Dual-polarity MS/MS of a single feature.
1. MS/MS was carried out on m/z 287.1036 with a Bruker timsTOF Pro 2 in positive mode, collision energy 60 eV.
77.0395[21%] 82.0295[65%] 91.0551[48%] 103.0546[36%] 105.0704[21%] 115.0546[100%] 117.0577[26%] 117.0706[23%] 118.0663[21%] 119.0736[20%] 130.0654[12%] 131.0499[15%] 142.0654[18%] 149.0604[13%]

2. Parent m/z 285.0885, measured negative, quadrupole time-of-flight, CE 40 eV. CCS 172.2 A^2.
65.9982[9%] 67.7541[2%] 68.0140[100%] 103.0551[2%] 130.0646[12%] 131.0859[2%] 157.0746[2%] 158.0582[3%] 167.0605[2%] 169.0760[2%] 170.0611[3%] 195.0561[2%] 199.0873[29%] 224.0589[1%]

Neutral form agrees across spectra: 286.0963 from 287.1036 as [M+H]+; 286.0958 from 285.0885 as [M-H]-.
Deduce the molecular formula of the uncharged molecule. C15H14N2O4. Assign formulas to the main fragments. from the [M+H]+ precursor, 117.0577 C8H7N+, 115.0546 C9H7+, 103.0546 C8H7+, 91.0551 C7H7+, 82.0295 C4H4NO+. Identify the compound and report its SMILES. O=C(O)c1ccc2c(c1)CN(C(=O)Cc1ccon1)CC2. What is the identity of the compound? 2-[2-(1,2-oxazol-3-yl)acetyl]-1,2,3,4-tetrahydroisoquinoline-7-carboxylic acid.
